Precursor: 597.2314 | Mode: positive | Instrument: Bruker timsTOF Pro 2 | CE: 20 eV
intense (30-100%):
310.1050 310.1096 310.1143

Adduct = [2M+Na]+
Formula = C14H17N5S
